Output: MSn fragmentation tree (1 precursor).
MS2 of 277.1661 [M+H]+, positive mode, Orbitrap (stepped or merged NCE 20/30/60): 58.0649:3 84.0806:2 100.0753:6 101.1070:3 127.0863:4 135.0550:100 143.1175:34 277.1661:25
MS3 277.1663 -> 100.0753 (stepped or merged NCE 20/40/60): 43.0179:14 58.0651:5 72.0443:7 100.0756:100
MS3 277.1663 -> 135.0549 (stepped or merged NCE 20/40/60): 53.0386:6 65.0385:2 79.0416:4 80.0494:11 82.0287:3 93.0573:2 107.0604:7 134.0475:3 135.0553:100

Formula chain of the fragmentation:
C14H21N4O2+ -(C9H11N3O)-> C5H10NO+
C14H21N4O2+ -(C7H14N2O)-> C7H7N2O+
{"formula": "C14H20N4O2", "smiles": "C1CN(C(=O)Nc2ccncc2C)CCCN1C(C)=O"}
